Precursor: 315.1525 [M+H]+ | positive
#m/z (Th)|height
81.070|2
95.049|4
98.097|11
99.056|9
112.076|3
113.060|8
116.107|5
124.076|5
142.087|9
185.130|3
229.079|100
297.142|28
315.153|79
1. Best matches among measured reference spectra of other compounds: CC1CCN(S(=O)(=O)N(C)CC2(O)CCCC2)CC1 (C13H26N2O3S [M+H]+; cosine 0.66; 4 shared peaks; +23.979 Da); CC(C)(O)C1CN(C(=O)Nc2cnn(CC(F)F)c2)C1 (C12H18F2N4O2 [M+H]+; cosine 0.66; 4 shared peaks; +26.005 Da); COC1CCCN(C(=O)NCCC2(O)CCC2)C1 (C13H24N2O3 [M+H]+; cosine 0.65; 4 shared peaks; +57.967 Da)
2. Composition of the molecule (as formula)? C15H20F2N2O3
3. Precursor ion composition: C15H21F2N2O3+
4. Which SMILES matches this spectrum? CC(C)(O)C1CN(C(=O)NCCOc2ccc(F)cc2F)C1
5. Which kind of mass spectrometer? Bruker timsTOF Pro 2
6. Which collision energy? 20 eV
7. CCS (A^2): 174.2
